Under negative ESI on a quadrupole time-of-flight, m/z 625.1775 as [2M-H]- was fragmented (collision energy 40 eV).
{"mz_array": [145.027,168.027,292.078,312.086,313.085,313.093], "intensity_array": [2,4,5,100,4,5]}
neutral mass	313.0926
formula	C15H14F3NO3
fragments	168.027 C8H4F2NO-
smiles	OC(=O)C1CC2CCC1N2C(=O)c1ccc(C(F)F)cc1F
